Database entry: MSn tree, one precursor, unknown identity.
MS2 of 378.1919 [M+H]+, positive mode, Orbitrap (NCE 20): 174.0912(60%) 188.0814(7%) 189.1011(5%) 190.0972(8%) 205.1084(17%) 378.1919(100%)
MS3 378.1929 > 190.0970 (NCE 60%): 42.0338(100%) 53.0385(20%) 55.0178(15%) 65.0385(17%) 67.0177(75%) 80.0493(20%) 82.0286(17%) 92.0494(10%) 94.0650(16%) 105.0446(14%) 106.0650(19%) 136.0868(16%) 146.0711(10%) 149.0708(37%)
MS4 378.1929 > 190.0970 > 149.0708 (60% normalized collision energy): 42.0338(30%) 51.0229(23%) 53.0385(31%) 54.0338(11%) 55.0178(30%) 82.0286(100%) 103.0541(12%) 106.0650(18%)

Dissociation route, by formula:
C21H24N5O2+ -(C11H12N2O)-> C10H12N3O+ -(C2H3N)-> C8H9N2O+
Molecular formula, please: C21H23N5O2
Identify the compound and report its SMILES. Cc1nc2c(cc1C(=O)NC(C)c1ccc3c(c1)CCC(=O)N3)c(C)nn2C
